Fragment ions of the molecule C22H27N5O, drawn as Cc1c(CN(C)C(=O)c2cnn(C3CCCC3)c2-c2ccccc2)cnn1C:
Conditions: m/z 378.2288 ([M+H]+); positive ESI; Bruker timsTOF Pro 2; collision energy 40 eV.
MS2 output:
over 30%:
109.076 [C6H9N2+], 171.056 [C10H7N2O+]
5 to 30%:
239.118 [C15H15N2O+]
